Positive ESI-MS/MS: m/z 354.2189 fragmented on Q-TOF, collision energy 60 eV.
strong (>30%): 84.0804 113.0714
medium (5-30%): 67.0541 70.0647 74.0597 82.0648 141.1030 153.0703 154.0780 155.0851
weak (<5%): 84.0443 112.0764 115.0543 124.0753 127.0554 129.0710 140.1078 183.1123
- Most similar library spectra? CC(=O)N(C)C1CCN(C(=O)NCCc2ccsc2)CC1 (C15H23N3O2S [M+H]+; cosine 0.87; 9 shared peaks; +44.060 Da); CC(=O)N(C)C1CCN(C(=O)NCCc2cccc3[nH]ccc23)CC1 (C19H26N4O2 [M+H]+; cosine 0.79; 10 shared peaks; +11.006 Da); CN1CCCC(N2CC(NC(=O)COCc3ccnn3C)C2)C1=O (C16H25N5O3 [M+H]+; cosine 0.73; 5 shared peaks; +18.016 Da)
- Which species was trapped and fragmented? [M+H]+
- what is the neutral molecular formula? C21H27N3O2
- Which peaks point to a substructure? 84.0804 = tetrahydropyridinium (piperidine type)
- Annotated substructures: amide; urea; benzene ring; piperidine
- Connectivity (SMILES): CC(=O)N(C)C1CCN(C(=O)NCCc2cccc3ccccc23)CC1
